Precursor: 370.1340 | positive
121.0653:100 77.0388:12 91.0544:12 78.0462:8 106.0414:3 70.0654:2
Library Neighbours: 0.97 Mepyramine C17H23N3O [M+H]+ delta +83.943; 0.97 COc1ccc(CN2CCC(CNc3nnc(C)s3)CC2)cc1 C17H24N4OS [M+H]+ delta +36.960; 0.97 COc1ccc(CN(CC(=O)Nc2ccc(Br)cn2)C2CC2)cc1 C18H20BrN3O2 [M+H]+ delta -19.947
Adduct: [M+H]+
Neutral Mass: 369.1259
Candidate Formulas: C18H19N5O2S (+2.1 ppm), C12H22Cl2FN7O (+5.5 ppm), C11H22ClFN7O2P (+6.0 ppm); 94 CHNOPSFCl formulas within 10 ppm
Formula: C18H19N5O2S
Fragments: 121.0653 C8H9O+; 91.0544 C7H7+; 77.0388 C6H5+
Smiles: COc1ccc(CN(C(=O)Cn2nnc(-c3cccs3)n2)C2CC2)cc1
Instrument: Bruker timsTOF Pro 2
Collision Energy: 60 eV
Ccs: 193.9
